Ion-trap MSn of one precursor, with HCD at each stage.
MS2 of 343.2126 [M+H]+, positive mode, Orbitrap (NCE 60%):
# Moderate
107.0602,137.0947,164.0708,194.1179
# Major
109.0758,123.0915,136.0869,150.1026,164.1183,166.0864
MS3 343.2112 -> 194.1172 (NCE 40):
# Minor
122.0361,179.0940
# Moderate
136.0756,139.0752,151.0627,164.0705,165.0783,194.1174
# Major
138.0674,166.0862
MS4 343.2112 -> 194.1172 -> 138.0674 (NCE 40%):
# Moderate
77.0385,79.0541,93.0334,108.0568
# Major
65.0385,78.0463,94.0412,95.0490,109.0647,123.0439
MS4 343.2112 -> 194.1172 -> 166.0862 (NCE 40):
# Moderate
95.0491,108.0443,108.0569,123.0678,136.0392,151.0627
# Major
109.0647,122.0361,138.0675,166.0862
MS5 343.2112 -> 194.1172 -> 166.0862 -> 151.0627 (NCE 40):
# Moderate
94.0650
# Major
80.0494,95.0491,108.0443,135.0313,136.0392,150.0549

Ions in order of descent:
C19H27N4O2+ -(C8H11N3)-> C11H16NO2+ -(C3H6N)-> C8H10O2+
C19H27N4O2+ -(C8H11N3)-> C11H16NO2+ -(C2H4)-> C9H12NO2+ -(CH3)-> C8H9NO2+
Which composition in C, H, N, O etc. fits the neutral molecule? C19H26N4O2. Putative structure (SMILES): COc1cc(OC)cc(N2CCCN(c3cc(C)nc(C)n3)CC2)c1.
